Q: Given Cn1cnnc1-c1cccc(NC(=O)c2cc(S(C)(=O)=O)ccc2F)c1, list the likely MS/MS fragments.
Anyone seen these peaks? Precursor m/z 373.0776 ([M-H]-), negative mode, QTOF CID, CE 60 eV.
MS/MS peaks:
      Mass  Abundance
   63.9633       0.13
   78.9869       1.00
   94.0229       0.23
  110.0176       0.90
  153.0016       0.37
  157.9844       0.36
  173.0083       0.40
  246.0906       0.05
  273.0779       0.07
  274.0855       0.07
